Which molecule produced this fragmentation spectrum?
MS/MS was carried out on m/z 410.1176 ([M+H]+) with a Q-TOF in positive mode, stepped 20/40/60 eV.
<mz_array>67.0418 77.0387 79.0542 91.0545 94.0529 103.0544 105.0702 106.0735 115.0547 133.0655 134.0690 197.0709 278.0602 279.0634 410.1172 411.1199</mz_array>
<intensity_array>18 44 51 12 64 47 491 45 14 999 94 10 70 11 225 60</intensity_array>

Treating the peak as [M+H]+ leaves a neutral of 410.1176 - 1.0073 = 409.1103 Da.
We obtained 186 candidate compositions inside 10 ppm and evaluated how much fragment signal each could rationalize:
C14H19N9O2S2 0.0 ppm, 96%
C19H13F2N7O2 +1.1 ppm, 97%
C21H19N3O4S +1.7 ppm, 97%
C16H14F3N7O3 -1.7 ppm, 97%
C13H15N9O7 +2.2 ppm, 96%
In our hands C21H19N3O4S and C19H13F2N7O2 covered the product ions equally; we went with C21H19N3O4S (+1.7 ppm, RDBE 14).
So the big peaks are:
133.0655 C9H9O+, loss of C12H11N3O3S
105.0702 C8H9+, loss of C13H11N3O4S
103.0544 C8H7+, loss of C13H13N3O4S
94.0529 C5H6N2+, loss of C16H14NO4S
79.0542 C6H7+, loss of C15H13N3O4S
77.0387 C6H5+, loss of C15H15N3O4S; phenyl
Cleavage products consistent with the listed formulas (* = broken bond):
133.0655 *C1CCOc2ccccc21
94.0529 *Nc1ccncc1
Conclusion: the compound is O=C(NC1CCOc2ccccc21)c1ccc(S(=O)(=O)Nc2ccncc2)cc1, formula C21H19N3O4S.
